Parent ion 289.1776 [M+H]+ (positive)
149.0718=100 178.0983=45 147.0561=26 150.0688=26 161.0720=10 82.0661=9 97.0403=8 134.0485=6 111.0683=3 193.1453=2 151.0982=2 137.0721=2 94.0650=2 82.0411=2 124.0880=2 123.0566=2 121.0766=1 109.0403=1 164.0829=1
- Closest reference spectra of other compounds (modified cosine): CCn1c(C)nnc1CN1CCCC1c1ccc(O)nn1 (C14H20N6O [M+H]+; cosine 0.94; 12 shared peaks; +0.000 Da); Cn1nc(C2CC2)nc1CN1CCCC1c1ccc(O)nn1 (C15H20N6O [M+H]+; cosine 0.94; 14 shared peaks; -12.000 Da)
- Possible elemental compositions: C16H23F3O (+0.8 ppm), C14H20N6O (+1.6 ppm), C11H21FN6O2 (-2.4 ppm), C19H22F2 (+4.7 ppm), C16H26F2S (-7.0 ppm); 14 CHNOPSFCl formulas within 10 ppm
- Which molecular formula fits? C14H20N6O
- Main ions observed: 178.0983 C9H12N3O+, 161.0720 C9H9N2O+, 149.0718 C8H9N2O+, 147.0561 C8H7N2O+, 97.0403 C4H5N2O+, 82.0661 C5H8N+
- Proposed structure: CC(C)n1ncnc1CN1CCCC1c1ccc(O)nn1
- Which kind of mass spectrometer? Bruker timsTOF Pro 2
- Which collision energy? 40 eV
- Collision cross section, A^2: 164.9
